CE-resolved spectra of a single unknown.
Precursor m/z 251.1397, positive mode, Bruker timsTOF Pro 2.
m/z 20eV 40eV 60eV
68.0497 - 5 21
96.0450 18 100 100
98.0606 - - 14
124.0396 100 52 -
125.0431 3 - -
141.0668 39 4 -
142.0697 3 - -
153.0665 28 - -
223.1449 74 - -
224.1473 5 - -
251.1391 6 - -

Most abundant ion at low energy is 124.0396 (C6H6NO2+); at high energy it is 96.0450 (C5H6NO+).
Q: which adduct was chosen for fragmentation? [M+H-H2O]+. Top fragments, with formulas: 223.1449 C12H19N2O2+, 153.0665 C7H9N2O2+, 141.0668 C6H9N2O2+, 124.0396 C6H6NO2+, 98.0606 C5H8NO+, 96.0450 C5H6NO+, 68.0497 C4H6N+. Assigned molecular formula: C13H20N2O4. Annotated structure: CCC(CC)(CNC(=O)c1oc(C)nc1C)C(=O)O. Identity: 2-{[(2,4-dimethyl-1,3-oxazol-5-yl)formamido]methyl}-2-ethylbutanoic acid.
